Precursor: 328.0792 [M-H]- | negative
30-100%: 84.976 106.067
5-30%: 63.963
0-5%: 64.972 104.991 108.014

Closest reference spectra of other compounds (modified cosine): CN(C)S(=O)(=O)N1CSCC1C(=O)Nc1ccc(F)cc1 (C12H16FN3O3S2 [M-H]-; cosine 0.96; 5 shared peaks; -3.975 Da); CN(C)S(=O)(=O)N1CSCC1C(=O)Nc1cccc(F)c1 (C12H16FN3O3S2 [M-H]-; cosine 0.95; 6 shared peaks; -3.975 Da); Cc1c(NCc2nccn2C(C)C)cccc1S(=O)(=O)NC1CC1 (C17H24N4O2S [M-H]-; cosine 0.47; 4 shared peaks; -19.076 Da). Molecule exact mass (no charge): 329.0868. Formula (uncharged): C13H19N3O3S2. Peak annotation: 106.067 C7H8N-; 84.976 C3HOS-; 64.972 HO2S-; 63.963 O2S-. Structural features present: amide, sulfonamide, thioether, benzene ring. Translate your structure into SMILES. Cc1cccc(NC(=O)C2CSCN2S(=O)(=O)N(C)C)c1. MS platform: Bruker timsTOF Pro 2. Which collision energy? 60 eV. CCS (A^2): 174.6.
